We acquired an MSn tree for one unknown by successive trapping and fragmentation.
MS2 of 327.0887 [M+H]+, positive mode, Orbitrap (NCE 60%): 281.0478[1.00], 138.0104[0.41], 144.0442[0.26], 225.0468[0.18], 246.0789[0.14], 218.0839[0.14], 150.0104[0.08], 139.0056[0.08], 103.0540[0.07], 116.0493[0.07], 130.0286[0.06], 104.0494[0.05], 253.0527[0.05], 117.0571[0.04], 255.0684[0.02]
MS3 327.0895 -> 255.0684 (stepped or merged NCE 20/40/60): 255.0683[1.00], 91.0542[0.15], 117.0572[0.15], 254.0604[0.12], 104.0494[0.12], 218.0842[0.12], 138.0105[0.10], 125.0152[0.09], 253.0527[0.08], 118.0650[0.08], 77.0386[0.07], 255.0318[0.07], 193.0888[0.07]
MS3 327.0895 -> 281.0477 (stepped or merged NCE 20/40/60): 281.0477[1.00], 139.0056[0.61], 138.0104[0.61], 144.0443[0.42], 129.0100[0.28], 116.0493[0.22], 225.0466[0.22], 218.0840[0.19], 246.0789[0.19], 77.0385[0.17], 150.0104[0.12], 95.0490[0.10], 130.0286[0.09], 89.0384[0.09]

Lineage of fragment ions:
C18H16ClN2O2+ -(C3H4O2)-> C15H12ClN2+
C18H16ClN2O2+ -(C2H6O)-> C16H10ClN2O+
Formula	C18H15ClN2O2
Smiles	CCOC(=O)c1cn(-c2ccc(Cl)cc2)nc1-c1ccccc1
